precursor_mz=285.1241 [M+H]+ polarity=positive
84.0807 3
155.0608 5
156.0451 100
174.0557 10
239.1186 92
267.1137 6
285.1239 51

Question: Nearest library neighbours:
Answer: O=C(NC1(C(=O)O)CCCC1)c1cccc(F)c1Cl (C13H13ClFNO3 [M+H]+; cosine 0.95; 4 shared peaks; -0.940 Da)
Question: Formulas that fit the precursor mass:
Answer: C11H19F3N2OS (-0.7 ppm), C16H16N2O3 (+2.6 ppm), C8H20N4O5S (+4.9 ppm); 31 CHNOPSFCl formulas within 10 ppm
Question: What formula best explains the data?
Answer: C16H16N2O3
Question: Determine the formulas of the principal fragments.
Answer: 267.1137 C16H15N2O2+; 239.1186 C15H15N2O+; 156.0451 C10H6NO+
Question: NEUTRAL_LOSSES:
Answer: H2O (water) to 267.1137, CH2O2 (formic acid (or H2O + CO)) to 239.1186
Question: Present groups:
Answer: carboxylic acid; amide; benzene ring; pyridine
Question: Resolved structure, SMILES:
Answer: O=C(NC1(C(=O)O)CCCC1)c1cccc2cccnc12
Question: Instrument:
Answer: Bruker timsTOF Pro 2
Question: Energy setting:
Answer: 20 eV
Question: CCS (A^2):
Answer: 165.7
